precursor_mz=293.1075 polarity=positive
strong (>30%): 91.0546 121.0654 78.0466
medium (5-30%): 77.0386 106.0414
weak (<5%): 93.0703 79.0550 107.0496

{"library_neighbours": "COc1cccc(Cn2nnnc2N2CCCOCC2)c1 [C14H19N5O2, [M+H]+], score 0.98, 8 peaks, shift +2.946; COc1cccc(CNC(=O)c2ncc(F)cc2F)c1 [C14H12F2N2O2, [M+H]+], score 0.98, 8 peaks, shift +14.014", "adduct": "[M+H]+", "candidate_formulas": "C13H16N4O2S (+2.8 ppm), C8H16F4N4OS (+7.3 ppm), C15H17ClN2O2 (+8.1 ppm); 39 CHNOPSFCl formulas within 10 ppm", "formula": "C13H16N4O2S", "fragments": "121.0654 C8H9O+; 106.0414 C5H4N3+; 91.0546 C7H7+; 78.0466 C6H6+; 77.0386 C6H5+", "diagnostic_ions": "91.0546 = benzyl/tropylium, 77.0386 = phenyl", "smiles": "COc1cccc(CSc2nnc(C)n2CC(N)=O)c1", "name": "2-(3-{[(3-methoxyphenyl)methyl]sulfanyl}-5-methyl-4H-1,2,4-triazol-4-yl)acetamide", "instrument": "Bruker timsTOF Pro 2", "collision_energy": "60 eV", "ccs": "163.8"}
